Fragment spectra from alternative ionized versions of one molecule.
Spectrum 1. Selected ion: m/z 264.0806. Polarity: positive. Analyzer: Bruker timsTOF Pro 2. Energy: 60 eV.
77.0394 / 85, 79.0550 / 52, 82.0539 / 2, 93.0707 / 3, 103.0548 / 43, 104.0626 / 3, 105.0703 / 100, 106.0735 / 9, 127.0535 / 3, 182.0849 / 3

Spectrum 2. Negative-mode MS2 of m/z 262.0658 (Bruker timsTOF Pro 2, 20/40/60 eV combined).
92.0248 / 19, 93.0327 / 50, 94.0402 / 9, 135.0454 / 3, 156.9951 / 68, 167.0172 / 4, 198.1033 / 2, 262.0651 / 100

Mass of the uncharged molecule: 263.0733 from 264.0806 as [M+H]+; 263.0731 from 262.0658 as [M-H]-.
Q: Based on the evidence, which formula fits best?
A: C12H13N3O2S
Q: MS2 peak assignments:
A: from the [M+H]+ precursor, 105.0703 C8H9+, 103.0548 C8H7+, 93.0707 C7H9+, 79.0550 C6H7+, 77.0394 C6H5+
Q: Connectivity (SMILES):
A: Cc1cccc(CS(=O)(=O)Nc2cnccn2)c1
